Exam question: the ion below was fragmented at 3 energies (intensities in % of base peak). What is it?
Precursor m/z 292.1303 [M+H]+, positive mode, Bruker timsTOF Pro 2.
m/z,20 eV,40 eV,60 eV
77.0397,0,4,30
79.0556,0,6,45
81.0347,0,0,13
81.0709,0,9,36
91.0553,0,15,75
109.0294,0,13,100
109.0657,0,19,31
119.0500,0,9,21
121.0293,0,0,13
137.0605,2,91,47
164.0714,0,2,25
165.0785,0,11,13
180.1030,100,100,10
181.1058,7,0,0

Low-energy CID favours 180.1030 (C10H14NO2+), whereas high-energy CID favours 109.0294 (C6H5O2+).
1. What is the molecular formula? C14H17N3O4
2. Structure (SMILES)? C(=O)(NCCn1cnc(C(=O)O)c1)c1occc1C(C)C
